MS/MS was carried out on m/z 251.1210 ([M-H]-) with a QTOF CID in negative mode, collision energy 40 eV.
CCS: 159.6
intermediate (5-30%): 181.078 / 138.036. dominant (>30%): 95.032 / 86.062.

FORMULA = C13H17FN2O2
PRECURSOR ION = C13H16FN2O2-
SMILES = CC(C)C(=O)NCCNC(=O)c1ccc(F)cc1
